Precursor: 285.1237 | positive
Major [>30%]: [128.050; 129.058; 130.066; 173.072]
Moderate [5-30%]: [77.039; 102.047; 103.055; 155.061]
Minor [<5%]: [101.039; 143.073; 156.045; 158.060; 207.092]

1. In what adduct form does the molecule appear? [M+H]+
2. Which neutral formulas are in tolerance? C16H16N2O3 (+1.2 ppm), C11H19F3N2OS (-2.1 ppm), C10H22Cl2N4O (-2.3 ppm), C16H19ClF2 (+7.4 ppm), C12H22ClFO4 (-9.3 ppm); 33 CHNOPSFCl formulas within 10 ppm
3. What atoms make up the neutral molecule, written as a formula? C16H16N2O3
4. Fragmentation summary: 173.072 C10H9N2O+, 155.061 C10H7N2+, 130.066 C9H8N+, 129.058 C9H7N+, 128.050 C9H6N+
5. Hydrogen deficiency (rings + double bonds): 10
6. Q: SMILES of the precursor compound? O=C(O)CC(NC(=O)c1ccc2ncccc2c1)C1CC1
7. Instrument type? Bruker timsTOF Pro 2
8. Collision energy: 60 eV
9. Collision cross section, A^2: 172.9
